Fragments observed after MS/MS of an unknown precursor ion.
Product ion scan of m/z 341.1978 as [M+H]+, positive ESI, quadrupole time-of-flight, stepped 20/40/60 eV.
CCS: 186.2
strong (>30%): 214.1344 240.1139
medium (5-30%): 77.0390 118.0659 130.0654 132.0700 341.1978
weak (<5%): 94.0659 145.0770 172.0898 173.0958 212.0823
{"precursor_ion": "C19H25N4O2+", "fragments": "240.1139 C14H14N3O+; 214.1344 C13H16N3+; 172.0898 C10H10N3+; 94.0659 C6H8N+; 77.0390 C6H5+", "formula": "C19H24N4O2", "rdbe": "10", "groups": "alcohol, urea, benzene ring, pyrazole", "smiles": "Cc1c(C2CC2)nn(-c2ccccc2)c1NC(=O)NCC1(CO)CC1"}
